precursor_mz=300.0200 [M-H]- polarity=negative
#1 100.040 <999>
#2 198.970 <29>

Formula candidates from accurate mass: C13H13Cl2NO3 (+0.1 ppm), C9H6ClF2N7O (-5.9 ppm), C12H4FN5O4 (+8.5 ppm), C10H6F3N5OS (+9.2 ppm); 59 CHNOPSFCl formulas within 10 ppm. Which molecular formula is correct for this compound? C13H13Cl2NO3. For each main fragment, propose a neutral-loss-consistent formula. 100.040 C4H6NO2-. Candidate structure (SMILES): C(Cc1cccc(Cl)c1Cl)C(=O)NC1(C(=O)O)CC1. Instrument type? Bruker timsTOF Pro 2. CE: 40 eV. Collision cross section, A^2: 168.8.
